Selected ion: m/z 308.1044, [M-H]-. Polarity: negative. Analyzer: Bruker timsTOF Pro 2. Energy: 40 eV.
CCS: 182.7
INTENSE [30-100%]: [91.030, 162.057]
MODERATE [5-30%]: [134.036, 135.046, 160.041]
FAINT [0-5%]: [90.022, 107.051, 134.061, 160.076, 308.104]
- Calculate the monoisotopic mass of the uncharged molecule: 309.1113
- Give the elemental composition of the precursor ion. C17H14N3O3-
- Main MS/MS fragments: 162.057 C9H8NO2-, 160.041 C9H6NO2-, 135.046 C8H7O2-, 134.036 C6H4N3O-, 91.030 C5H3N2-
- What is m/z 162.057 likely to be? C9H8NO2-
- Neutral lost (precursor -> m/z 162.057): C8H6N2O
- Which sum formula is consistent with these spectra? C17H15N3O3
- From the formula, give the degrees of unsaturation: 12
- Functional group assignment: amide; nitrile; benzene ring
- What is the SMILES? N#Cc1c[nH]c(C(=O)NC2CC2c2ccc3c(c2)OCCO3)c1
